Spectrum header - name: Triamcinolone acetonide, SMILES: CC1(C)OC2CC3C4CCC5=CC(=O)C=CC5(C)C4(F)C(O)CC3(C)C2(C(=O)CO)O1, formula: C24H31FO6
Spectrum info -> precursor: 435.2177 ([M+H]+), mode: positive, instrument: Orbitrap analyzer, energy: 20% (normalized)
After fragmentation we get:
59.049(27) = C3H7O+ / 147.080(88) = C10H11O+ / 161.096(31) = C11H13O+ / 171.081(27) = C12H11O+ / 187.076(43) = C12H11O2+ / 211.112(27) = C15H15O+ / 213.128(100) = C12H18FO2+ / 223.113(46) = C13H16FO2+ / 225.128(75) = C13H18FO2+ / 237.128(33) = C14H18FO2+ / 263.144(46) / 275.144(44) = C17H20FO2+ / 279.140(35) = C16H20FO3+ / 281.155(35) = C16H22FO3+ / 293.155(71) = C17H22FO3+ / 311.166(69) = C17H24FO4+ / 321.150(76) = C18H22FO4+ / 339.160(79) = C18H24FO5+ / 357.171(26) / 397.203(48) = C21H30FO6+
